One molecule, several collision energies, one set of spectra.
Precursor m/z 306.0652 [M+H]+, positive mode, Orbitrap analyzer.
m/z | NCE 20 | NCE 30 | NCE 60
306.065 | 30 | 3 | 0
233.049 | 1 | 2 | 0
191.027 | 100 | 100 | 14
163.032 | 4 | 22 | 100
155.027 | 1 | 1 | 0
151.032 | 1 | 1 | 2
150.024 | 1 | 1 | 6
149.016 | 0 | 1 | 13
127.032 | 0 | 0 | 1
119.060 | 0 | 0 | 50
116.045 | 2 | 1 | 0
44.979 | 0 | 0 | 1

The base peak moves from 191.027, C9H7N2OS+, at the lowest energy to 163.032, C8H7N2S+, at the highest.
- What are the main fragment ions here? 191.027 C9H7N2OS+, 163.032 C8H7N2S+, 149.016 C7H5N2S+, 119.060 C7H7N2+
- Which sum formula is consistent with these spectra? C12H11N5O3S
- Output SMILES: COc1nonc1NC(=O)CSc1nc2ccccc2[nH]1
- Compound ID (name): 2-(1H-benzimidazol-2-ylsulfanyl)-N-(4-methoxy-1,2,5-oxadiazol-3-yl)acetamide
